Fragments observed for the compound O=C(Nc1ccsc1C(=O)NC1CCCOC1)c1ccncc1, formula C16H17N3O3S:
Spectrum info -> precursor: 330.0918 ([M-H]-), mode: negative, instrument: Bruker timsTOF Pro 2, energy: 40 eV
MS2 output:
78.0347 = 13%, 123.9857 = 38%, 174.0258 = 3%, 175.0334 = 100%, 176.0173 = 40%, 185.0188 = 3%
201.0130 = 36%, 203.0283 = 37%
